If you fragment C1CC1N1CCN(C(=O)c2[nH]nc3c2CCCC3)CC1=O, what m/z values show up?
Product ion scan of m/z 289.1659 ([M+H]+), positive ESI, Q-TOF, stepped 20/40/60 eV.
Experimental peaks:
tall (above 30% of base peak):
149.072 [C8H9N2O+] / 289.167 [C15H21N4O2+]
medium (5-30%):
192.114 [C10H14N3O+] / 232.109 [C12H14N3O2+] / 261.172 [C14H21N4O+]
short (below 5%):
94.066 [C6H8N+] / 121.040 [C6H5N2O+] / 148.088 [C8H10N3+]
CCS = 168.7
